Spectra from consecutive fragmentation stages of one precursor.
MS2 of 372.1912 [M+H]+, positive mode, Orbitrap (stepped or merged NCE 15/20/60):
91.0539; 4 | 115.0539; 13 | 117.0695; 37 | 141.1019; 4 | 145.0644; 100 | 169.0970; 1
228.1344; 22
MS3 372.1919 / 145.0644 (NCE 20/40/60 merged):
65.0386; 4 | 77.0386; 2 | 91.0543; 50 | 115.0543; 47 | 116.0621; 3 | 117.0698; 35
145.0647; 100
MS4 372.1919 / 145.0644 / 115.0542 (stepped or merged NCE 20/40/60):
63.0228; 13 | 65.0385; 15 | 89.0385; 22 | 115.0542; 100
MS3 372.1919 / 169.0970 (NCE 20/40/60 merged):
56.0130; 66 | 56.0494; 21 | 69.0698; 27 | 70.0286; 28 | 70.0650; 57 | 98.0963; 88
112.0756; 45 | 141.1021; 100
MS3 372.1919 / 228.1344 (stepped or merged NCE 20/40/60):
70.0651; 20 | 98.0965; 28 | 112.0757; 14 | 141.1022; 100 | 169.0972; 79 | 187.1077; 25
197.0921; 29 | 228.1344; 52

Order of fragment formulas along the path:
C20H26N3O4+, minus C10H17N3O3 gives C10H9O+, minus CH2O gives C9H7+
C20H26N3O4+, minus C12H13NO2 gives C8H13N2O2+
C20H26N3O4+, minus C10H8O gives C10H18N3O3+
1. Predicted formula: C20H25N3O4
2. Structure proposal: CCC1(CC)NC(=O)N(CC(=O)N(C)C(C)c2cc3ccccc3o2)C1=O
